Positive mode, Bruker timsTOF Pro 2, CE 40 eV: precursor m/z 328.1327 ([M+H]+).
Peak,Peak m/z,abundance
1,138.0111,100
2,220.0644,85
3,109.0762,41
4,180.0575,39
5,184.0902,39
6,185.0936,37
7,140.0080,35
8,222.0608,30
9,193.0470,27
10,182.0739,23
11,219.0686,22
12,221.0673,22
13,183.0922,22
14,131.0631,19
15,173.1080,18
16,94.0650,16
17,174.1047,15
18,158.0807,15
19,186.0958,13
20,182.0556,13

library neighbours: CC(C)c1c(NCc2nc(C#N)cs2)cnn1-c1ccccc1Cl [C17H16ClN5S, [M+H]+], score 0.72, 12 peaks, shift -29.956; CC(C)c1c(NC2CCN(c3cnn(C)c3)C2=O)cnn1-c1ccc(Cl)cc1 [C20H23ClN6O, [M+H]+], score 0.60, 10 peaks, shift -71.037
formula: C17H18ClN5
fragments: 220.0644 C11H11ClN3+; 219.0686 C12H12ClN2+; 185.0936 C11H11N3+; 183.0922 C12H11N2+; 109.0762 C6H9N2+
smiles: CC(C)c1c(NCc2cncnc2)cnn1-c1ccccc1Cl
